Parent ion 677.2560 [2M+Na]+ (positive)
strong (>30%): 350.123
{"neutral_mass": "327.1331", "formula": "C16H17N5O3", "fragments": "350.123 C16H17N5NaO3+", "instrument": "Bruker timsTOF Pro 2", "collision_energy": "40 eV", "ccs": "246.6"}
